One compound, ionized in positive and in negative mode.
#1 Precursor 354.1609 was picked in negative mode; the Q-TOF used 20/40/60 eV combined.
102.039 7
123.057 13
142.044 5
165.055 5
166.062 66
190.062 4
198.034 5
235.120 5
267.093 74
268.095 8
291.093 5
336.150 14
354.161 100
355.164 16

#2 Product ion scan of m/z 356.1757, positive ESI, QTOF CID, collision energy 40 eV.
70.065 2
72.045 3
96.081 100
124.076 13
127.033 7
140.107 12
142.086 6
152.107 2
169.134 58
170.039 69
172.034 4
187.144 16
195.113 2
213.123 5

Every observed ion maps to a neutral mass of 355.1682 from 354.1609 as [M-H]-; 355.1684 from 356.1757 as [M+H]+.
{"formula": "C15H25N5O3S", "fragments": "from the [M-H]- precursor, 336.150 C15H22N5O2S-, 291.093 C13H15N4O2S-, 267.093 C11H15N4O2S-, 166.062 C7H8N3O2-, 123.057 C6H7N2O-", "smiles": "s1c(CCC)nnc1NC(=O)N1CCCC(O)(CC(=O)N(C)C)C1"}
